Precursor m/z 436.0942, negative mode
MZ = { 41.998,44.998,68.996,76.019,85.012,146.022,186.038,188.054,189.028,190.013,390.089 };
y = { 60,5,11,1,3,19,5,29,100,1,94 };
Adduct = [M+HCOO]-
Neutral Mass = 391.0966
Formula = C19H16F3N3OS
Precursor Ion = C20H17F3N3O3S-
Fragments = 390.089 C19H15F3N3OS-; 189.028 C7H4F3N2O-; 41.998 CNO-
Neutral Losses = CH2O2 (formic acid from the adduct) to 390.089
Rdbe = 12
Smiles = c1cc(C(F)(F)F)ncc1C(=O)NCCc1nc(-c2ccccc2)c(C)s1
Instrument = Orbitrap ID-X, MSn scans merged into one pseudo-MS2
Collision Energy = NCE 15/20/40/60 merged
